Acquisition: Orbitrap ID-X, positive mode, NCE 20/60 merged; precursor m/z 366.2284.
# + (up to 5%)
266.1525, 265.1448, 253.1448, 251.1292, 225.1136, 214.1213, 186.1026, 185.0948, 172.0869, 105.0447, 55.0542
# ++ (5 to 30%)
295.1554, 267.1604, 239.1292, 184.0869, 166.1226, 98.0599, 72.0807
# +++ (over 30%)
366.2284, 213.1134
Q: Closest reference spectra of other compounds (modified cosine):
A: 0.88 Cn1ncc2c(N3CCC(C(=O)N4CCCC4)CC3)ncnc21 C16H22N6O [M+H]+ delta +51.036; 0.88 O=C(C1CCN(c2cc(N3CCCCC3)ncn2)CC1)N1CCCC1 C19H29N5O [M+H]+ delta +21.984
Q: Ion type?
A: [M+H]+
Q: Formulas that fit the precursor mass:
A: C13H31N7O3S (+0.6 ppm), C21H27N5O (-1.2 ppm), C13H29ClFN9 (-2.0 ppm); 12 CHNOPSFCl formulas within 5 ppm
Q: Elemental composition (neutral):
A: C21H27N5O
Q: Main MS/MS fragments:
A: 295.1554 C17H19N4O+; 267.1604 C16H19N4+; 239.1292 C14H15N4+; 213.1134 C12H13N4+; 184.0869 C11H10N3+; 166.1226 C10H16NO+; 98.0599 C5H8NO+; 72.0807 C4H10N+
Q: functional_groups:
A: amide, pyridine, piperidine, pyrrolidine, pyrimidine
Q: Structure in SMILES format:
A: CCc1cc(N2CCC(C(=O)N3CCCC3)CC2)nc(-c2ccccn2)n1
